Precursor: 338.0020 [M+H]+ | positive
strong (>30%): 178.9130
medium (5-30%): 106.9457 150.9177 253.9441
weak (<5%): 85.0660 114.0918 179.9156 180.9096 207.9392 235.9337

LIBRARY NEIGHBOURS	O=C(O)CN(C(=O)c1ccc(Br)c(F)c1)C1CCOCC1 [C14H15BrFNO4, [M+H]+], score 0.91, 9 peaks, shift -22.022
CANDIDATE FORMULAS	C12H13Cl2NO4S (+1.5 ppm), C10H9ClFN3O5S (+3.5 ppm), C12H6ClFN5O2P (+4.6 ppm), C9H8ClF4NO6 (-8.6 ppm); 102 CHNOPSFCl formulas within 10 ppm
FORMULA	C12H13Cl2NO4S
FRAGMENTS	253.9441 C7H6Cl2NO3S+, 178.9130 C5HCl2OS+, 150.9177 C4HCl2S+
RDBE	6
SMILES	O=C(O)CN(C(=O)c1cc(Cl)sc1Cl)C1CCOCC1
INSTRUMENT	Bruker timsTOF Pro 2
COLLISION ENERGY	stepped 20/40/60 eV
CCS	166.6
